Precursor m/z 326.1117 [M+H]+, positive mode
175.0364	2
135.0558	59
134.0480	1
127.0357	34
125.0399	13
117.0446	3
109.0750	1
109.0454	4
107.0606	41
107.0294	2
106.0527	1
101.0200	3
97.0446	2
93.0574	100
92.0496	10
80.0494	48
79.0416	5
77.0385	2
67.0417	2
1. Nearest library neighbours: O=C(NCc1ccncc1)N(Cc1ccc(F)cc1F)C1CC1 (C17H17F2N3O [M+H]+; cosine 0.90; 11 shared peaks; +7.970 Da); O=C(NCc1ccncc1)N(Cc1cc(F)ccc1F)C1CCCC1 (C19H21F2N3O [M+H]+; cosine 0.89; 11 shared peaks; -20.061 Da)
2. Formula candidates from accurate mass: C15H14F3N3O2 (+1.9 ppm), C9H16FN5O7 (+3.2 ppm), C10H15N9O2S (-7.7 ppm), C8H19F4N5S2 (+8.1 ppm), C13H13F6N3 (+9.4 ppm); 58 CHNOPSFCl formulas within 10 ppm
3. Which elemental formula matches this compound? C15H14F3N3O2
4. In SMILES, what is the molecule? O=C(NCc1ccncc1)NCc1c(F)cccc1OC(F)F
5. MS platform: Bruker timsTOF Pro 2
6. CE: 60 eV
7. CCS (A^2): 173.5
